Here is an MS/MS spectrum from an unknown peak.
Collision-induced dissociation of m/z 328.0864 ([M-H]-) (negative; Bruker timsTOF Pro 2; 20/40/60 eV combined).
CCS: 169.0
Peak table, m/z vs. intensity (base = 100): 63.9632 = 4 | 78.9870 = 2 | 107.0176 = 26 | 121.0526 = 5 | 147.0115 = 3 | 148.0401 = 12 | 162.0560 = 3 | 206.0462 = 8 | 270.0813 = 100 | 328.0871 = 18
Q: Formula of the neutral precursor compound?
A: C14H19NO6S
Q: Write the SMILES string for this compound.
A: Cc1cc(OCC(=O)O)ccc1NC(=O)CS(=O)(=O)C(C)C
